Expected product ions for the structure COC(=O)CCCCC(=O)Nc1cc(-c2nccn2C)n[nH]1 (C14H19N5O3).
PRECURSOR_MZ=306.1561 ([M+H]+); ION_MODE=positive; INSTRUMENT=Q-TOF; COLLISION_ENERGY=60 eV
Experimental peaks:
81.046 [29] <C4H5N2+>, 95.061 [55], 96.068 [97], 107.061 [100], 108.058 [39], 109.077 [16], 119.061 [83], 120.059 [47], 121.064 [31], 134.072 [36] <C7H8N3+>, 163.086 [20], 164.094 [32] <C7H10N5+>
Collision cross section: 173.8
